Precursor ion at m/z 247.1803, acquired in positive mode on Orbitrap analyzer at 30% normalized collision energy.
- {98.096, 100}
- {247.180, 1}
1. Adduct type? [M+H]+
2. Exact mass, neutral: 246.1732
3. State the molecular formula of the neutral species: C15H22N2O
4. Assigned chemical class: Organoheterocyclic compounds > Piperidines > Piperidinecarboxylic acids and derivatives
5. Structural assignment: c1(C)cccc(C)c1NC(=O)C1CCCCN1C
6. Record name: mepivacaine
